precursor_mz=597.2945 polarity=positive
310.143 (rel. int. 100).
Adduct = [2M+Na]+
Neutral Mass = 287.1521
Formula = C17H21NO3
Fragments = 310.143 C17H21NNaO3+
Instrument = Bruker timsTOF Pro 2
Collision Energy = stepped 20/40/60 eV
Ccs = 227.9
